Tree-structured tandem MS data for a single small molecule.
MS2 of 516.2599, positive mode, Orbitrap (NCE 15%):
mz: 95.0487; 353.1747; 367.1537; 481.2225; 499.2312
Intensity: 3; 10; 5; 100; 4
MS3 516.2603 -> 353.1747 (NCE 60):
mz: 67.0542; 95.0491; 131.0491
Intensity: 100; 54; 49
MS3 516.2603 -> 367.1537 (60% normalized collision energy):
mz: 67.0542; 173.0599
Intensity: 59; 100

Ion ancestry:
C28H38NO8+ -(C6H13NO4)-> C22H25O4+
C28H38NO8+ -(C6H15NO3)-> C22H23O5+
Adduct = [M+NH4]+
Formula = C28H34O8
Smiles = CC=CC=CC(O)=C1C(=O)C2(C)C(=O)C(C)(O)C1C(C1(C)OC(=O)C(C)=C1O)C2C(=O)CCC=CC
Name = Dihydrotrichotetronine
Reported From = Trichoderma citrinoviride
